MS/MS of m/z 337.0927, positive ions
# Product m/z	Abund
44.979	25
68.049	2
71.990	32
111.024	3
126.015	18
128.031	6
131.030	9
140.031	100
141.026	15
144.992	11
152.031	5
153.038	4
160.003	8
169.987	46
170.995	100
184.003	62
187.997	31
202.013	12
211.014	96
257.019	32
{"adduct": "[M+H]+", "neutral_mass": "336.0856", "candidate_formulas": "C15H14F2N4OS (-0.6 ppm), C12H12F4N4O3 (+2.6 ppm), C12H20F4O2S2 (+4.0 ppm); 50 CHNOPSFCl formulas within 5 ppm", "formula": "C15H14F2N4OS", "groups": "amide, aniline nitrogen, nitrile, benzene ring, thiazole, aryl fluoride", "smiles": "CC(C#N)CN(C)C(=O)c1csc(Nc2cc(F)cc(F)c2)n1", "instrument": "Orbitrap ID-X", "collision_energy": "NCE 60"}
